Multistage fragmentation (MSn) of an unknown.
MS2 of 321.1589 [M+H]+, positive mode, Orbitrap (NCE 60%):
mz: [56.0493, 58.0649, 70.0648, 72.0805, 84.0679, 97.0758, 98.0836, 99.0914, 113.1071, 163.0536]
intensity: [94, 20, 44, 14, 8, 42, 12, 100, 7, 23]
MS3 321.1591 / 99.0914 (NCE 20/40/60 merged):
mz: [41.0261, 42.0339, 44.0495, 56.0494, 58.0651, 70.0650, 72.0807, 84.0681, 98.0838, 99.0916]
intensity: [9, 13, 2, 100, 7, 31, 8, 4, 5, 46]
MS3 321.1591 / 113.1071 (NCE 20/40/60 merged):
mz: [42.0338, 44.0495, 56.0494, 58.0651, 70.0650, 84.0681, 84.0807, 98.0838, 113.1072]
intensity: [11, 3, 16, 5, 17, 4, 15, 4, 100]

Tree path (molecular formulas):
C12H25N4O4S+, minus C7H14N2O4S gives C5H11N2+
C12H25N4O4S+, minus C6H12N2O4S gives C6H13N2+
1. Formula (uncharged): C12H24N4O4S
2. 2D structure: C(=O)(O)C(C)N1CCN(S(=O)(=O)N2CCN(C)CC2)CC1
